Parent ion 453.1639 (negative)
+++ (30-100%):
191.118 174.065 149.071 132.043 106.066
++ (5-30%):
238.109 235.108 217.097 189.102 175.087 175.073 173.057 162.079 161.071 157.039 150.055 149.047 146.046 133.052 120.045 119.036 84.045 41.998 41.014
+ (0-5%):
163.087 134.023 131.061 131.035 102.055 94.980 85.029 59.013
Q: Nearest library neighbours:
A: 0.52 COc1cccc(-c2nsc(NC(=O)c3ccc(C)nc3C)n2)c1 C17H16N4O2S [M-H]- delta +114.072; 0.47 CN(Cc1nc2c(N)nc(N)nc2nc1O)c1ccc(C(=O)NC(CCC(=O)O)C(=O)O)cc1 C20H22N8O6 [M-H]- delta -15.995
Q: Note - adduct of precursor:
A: [M-H]-
Q: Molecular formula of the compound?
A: C20H22N8O5
Q: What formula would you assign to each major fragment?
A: 235.108 C12H15N2O3-, 217.097 C12H13N2O2-, 191.118 C11H15N2O-, 157.039 C6H7NO4-, 132.043 C5H8O4-, 120.045 C7H6NO-, 106.066 C7H8N-, 84.045 C4H6NO-
Q: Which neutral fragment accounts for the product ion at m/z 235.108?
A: C8H6N6O2
Q: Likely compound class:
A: Organic acids and derivatives > Carboxylic acids and derivatives > Amino acids, peptides, and analogues
Q: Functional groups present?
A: carboxylic acid, amide, aniline nitrogen, benzene ring, pyrimidine
Q: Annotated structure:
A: CN(Cc1cnc2nc(N)nc(N)c2n1)c1ccc(C(=O)NC(CCC(=O)O)C(=O)O)cc1
Q: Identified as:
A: methotrexate
Q: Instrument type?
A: Orbitrap ID-X
Q: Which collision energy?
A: NCE 60%
